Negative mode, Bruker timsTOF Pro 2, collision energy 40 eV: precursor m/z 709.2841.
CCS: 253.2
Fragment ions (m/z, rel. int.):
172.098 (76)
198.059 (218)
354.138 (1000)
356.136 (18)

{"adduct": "[2M-H]-", "neutral_mass": "355.1453", "formula": "C17H25NO5S", "smiles": "Cc1ccc(CS(=O)(=O)NCC(C(=O)O)C2CCOCC2)cc1C"}
